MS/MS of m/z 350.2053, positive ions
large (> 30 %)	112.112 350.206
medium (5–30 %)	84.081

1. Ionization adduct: [M+H]+
2. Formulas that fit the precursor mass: C16H26F3N3O2 (+0.9 ppm), C9H26F3N9S (-1.1 ppm), C18H30ClF2NO (-1.1 ppm), C12H28N7O3P (-3.2 ppm), C19H23N7 (-9.9 ppm); 29 CHNOPSFCl formulas within 10 ppm
3. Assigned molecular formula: C16H26F3N3O2
4. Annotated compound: 1-ethyl-N-{[1-(2,2,2-trifluoroacetyl)piperidin-4-yl]methyl}piperidine-2-carboxamide
5. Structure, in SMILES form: CCN1CCCCC1C(=O)NCC1CCN(C(=O)C(F)(F)F)CC1
6. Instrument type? Bruker timsTOF Pro 2
7. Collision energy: stepped 20/40/60 eV
8. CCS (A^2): 172.9
